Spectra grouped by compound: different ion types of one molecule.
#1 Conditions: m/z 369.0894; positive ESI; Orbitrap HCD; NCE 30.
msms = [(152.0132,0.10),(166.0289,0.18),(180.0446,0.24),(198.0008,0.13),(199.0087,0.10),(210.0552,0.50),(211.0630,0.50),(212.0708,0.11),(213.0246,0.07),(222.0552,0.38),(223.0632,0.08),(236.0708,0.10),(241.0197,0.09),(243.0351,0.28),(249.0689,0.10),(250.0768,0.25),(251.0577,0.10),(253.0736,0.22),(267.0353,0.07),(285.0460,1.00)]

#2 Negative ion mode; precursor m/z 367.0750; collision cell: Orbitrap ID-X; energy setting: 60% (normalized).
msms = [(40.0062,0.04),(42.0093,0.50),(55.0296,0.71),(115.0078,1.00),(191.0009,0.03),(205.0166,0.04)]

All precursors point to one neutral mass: 368.0821 from 369.0894 as [M+H]+; 368.0823 from 367.0750 as [M-H]-.
Q: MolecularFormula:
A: C14H17ClN6O2S
Q: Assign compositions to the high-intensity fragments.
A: from the [M-H]- precursor, 205.0166 C10H6ClN2O-; 115.0078 C2H3N4S-
Q: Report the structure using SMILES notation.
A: Cn1nnnc1SCC(=O)Nc1cc(Cl)ccc1N1CCOCC1
